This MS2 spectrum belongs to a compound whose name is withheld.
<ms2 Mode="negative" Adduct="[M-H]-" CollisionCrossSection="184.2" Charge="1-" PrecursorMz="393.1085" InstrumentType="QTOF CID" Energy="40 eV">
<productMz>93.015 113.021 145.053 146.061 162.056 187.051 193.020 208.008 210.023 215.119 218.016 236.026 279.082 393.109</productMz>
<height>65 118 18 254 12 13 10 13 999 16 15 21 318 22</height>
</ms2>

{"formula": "C19H20F2N2O3S", "smiles": "c1(F)ccc(C(NS(=O)(=O)c2ccc3c(c2)C(=O)NCC3)C(C)C)c(F)c1", "name": "N-[1-(2,4-difluorophenyl)-2-methylpropyl]-1-oxo-1,2,3,4-tetrahydroisoquinoline-7-sulfonamide"}
